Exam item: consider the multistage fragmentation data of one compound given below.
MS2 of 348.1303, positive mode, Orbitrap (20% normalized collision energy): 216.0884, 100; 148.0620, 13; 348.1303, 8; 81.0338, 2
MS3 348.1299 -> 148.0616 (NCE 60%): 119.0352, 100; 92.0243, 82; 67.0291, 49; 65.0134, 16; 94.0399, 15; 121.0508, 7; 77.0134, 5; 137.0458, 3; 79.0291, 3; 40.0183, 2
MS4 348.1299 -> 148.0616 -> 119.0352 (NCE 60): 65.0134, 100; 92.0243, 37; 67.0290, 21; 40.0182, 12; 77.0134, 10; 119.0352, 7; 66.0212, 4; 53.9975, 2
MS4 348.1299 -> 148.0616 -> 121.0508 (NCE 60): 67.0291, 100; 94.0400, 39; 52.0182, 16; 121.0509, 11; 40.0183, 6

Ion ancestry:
C15H18N5O5+ -(C9H12O5)-> C6H6N5+ -(CH3N)-> C5H3N4+
C15H18N5O5+ -(C9H12O5)-> C6H6N5+ -(CHN)-> C5H5N4+
Q: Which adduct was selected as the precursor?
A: [M+H]+
Q: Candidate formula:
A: C15H17N5O5
Q: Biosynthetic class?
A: Alkaloids; Pseudoalkaloids
Q: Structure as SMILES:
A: C1(CO)OC(n2cnc3c(NCc4ccco4)ncnc32)C(O)C1O
Q: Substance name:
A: Kinetin riboside
